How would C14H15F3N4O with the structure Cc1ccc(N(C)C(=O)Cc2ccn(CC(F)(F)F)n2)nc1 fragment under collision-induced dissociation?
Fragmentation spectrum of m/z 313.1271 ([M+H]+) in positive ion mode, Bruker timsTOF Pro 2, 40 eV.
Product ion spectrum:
Mz=92.050 | intensity=0.03
Mz=108.069 | intensity=0.11
Mz=121.076 | intensity=0.03
Mz=123.092 | intensity=1.00
Mz=163.048 | intensity=0.41
Mz=191.043 | intensity=0.07
